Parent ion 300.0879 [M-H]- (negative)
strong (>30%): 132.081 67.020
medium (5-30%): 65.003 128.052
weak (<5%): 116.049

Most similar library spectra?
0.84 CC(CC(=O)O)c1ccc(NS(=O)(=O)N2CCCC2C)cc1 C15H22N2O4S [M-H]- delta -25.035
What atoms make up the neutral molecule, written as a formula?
C16H15NO5
Fragment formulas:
132.081 C9H10N-; 67.020 C4H3O-; 65.003 C4HO-
Determine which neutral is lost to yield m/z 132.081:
C7H4O5
What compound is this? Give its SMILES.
O=C(Nc1ccc(C2CC2C(=O)O)cc1)c1coc(CO)c1
Structure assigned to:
rac-(1R,2R)-2-{4-[5-(hydroxymethyl)furan-3-amido]phenyl}cyclopropane-1-carboxylic acid
MS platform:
Bruker timsTOF Pro 2
Collision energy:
60 eV
Collision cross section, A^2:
167.0
